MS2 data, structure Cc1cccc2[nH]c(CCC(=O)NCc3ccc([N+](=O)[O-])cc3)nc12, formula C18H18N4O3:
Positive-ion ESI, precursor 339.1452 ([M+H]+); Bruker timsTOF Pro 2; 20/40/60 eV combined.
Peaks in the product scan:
+++ (over 30%): m/z 145.0764 [C9H9N2+],187.0871 [C11H11N2O+],339.1458 [C18H19N4O3+]
++ (5 to 30%): m/z 118.0657 [C8H8N+],159.0922 [C10H11N2+]
+ (up to 5%): m/z 78.0473 [C6H6+],91.0548 [C7H7+],106.0418,106.0655 [C7H8N+],136.0392 [C7H6NO2+],158.0845 [C10H10N2+],321.1352 [C18H17N4O2+]
